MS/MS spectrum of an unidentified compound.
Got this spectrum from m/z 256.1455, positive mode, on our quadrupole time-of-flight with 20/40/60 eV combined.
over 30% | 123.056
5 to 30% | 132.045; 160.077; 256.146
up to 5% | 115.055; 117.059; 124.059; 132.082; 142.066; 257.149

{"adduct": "[M+H]+", "precursor_ion": "C15H18N3O+", "fragments": "160.077 C10H10NO+, 132.045 C8H6NO+, 123.056 C6H7N2O+", "formula": "C15H17N3O", "rdbe": "9", "groups": "amide; benzene ring; pyrazole", "smiles": "Cc1c(C(=O)N2CCCc3ccccc32)cnn1C"}
